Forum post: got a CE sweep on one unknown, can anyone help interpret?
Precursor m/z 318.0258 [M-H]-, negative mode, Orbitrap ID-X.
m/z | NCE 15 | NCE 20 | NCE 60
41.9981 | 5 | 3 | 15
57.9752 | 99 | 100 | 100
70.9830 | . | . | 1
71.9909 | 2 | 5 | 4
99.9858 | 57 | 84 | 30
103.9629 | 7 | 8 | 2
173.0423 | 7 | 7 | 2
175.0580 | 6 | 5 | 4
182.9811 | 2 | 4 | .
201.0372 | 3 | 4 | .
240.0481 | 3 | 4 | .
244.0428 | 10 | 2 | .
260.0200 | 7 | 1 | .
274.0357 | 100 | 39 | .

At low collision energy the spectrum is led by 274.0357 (C14H12NOS2-); at high energy, 57.9752 (CNS-) takes over.
Fragmentation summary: 274.0357 C14H12NOS2-; 244.0428 C13H10NO2S-; 99.9858 C3H2NOS-; 57.9752 CNS-; 41.9981 CNO-. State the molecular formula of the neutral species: C15H13NO3S2. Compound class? Carboxylic acids and derivatives / Amino acids, peptides, and analogues. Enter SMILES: CC(=Cc1ccccc1)C=C1SC(=S)N(CC(=O)O)C1=O. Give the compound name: Epalrestate.
